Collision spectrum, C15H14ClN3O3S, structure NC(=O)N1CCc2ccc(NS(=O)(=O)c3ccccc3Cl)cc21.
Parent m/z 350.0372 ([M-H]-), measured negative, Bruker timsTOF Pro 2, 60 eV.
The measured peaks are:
Weak (up to 5%): 98.9337 111.0025 206.0851
Medium (5 to 30%): 110.9995 [C6H4Cl-] 174.9615 [C6H4ClO2S-] 207.0928 269.0385 [C14H9N2O2S-]
Strong (over 30%): 131.0618 [C8H7N2-] 132.0689 [C8H8N2-] 133.0770 [C8H9N2-] 204.0688 205.0767
Collision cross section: 176.2
